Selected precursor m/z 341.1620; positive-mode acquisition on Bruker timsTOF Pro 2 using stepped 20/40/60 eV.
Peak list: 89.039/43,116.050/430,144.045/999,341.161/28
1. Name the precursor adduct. [M+H]+
2. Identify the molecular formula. C18H20N4O3
3. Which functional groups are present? amide; benzene ring; indole; morpholine
4. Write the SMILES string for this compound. CC(C)c1nnc(C2CN(C(=O)c3ccc4cc[nH]c4c3)CCO2)o1
